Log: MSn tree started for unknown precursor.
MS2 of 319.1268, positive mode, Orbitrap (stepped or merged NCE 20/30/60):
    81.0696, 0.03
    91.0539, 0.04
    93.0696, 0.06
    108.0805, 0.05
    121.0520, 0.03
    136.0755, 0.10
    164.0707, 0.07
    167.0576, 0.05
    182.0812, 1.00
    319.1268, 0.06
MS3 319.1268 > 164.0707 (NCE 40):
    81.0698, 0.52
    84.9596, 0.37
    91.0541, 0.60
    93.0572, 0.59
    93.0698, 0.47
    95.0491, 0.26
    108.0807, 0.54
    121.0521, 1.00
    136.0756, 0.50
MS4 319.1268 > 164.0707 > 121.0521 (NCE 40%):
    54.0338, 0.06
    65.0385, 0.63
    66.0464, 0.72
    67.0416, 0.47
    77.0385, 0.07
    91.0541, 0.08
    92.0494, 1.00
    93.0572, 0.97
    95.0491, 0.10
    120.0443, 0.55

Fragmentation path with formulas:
C14H18F3N2O3+ -(C5H8F3NO)-> C9H10NO2+ -(C2H3O)-> C7H7NO+
Adduct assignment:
[M+H]+
Which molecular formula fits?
C14H17F3N2O3
Connectivity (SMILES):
CC(C)c1ccc(C(=O)N2CCOC(C(F)(F)F)C2)c(=O)[nH]1
